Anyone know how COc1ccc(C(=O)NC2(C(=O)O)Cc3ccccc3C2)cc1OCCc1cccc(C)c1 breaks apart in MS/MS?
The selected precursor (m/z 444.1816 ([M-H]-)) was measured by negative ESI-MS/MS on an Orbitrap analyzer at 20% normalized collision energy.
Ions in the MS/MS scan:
Mass: 115.0554; 159.0451; 166.0510; 282.1128; 284.1284; 400.1903; 444.1802
RelativeIntensity: 23; 103; 22; 50; 49; 135; 999
